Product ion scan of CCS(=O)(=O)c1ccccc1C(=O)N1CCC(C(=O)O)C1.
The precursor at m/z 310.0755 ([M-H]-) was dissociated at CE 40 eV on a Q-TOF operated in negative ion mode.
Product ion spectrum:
s, over 30% | 141.001	93.001
m, 5 to 30% | 195.013	169.034	120.046	114.056	77.040	63.962
w, up to 5% | 174.092	139.993
